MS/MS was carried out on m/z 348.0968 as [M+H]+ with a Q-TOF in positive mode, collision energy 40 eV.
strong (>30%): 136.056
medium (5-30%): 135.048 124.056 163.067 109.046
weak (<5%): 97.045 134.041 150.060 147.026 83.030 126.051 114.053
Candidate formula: C14H13F4N3O3
Formula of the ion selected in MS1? C14H14F4N3O3+
Structure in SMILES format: CN(CC(F)(F)F)C(=O)Cn1c(Cc2ccc(F)cc2)noc1=O
